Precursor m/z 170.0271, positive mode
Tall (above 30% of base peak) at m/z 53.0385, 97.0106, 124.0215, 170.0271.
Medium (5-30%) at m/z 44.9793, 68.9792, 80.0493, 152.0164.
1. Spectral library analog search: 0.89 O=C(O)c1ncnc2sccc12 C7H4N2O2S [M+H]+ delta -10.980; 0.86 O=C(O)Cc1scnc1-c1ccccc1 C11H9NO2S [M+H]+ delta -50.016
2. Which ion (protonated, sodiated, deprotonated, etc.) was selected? [M+H]+
3. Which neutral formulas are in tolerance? C7H7NO2S (+0.4 ppm), C5HF2N5 (-1.1 ppm)
4. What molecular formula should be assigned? C7H7NO2S
5. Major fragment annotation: 152.0164 C7H6NOS+; 124.0215 C6H6NS+; 68.9792 C3HS+
6. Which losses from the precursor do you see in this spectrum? H2O (water) to 152.0164; CH2O2 (formic acid (or H2O + CO)) to 124.0215
7. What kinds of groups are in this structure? carboxylic acid, thiazole
8. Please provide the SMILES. O=C(O)c1ncsc1C1CC1
9. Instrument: Orbitrap ID-X, MSn scans merged into one pseudo-MS2
10. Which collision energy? stepped or merged NCE 20/30/40/60
